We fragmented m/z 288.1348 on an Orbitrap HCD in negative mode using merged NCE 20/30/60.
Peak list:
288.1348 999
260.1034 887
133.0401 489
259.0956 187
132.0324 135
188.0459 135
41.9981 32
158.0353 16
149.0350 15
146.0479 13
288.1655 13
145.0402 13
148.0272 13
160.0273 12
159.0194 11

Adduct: [M-H]-
Formula: C15H19N3O3
Smiles: CCOc1nc2ccc(C(=O)NCC3CCCO3)cc2[nH]1
